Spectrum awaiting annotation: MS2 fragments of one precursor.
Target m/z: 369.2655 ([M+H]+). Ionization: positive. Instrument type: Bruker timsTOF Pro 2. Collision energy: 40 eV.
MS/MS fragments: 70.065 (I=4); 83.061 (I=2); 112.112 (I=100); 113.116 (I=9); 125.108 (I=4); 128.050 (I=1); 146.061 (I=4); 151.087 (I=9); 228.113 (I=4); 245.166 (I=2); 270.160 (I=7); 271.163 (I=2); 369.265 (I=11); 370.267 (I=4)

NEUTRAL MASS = 368.2576
PRECURSOR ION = C22H33N4O+
FRAGMENTS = 270.160 C16H20N3O+; 228.113 C13H14N3O+; 151.087 C8H11N2O+; 146.061 C9H8NO+; 125.108 C7H13N2+; 112.112 C7H14N+; 70.065 C4H8N+
FORMULA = C22H32N4O
RDBE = 9
GROUPS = amide; tertiary amine; benzene ring; piperidine; pyrazole
SMILES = CC1CCN(CCc2cccc(NC(=O)c3cc(C(C)C)nn3C)c2)CC1
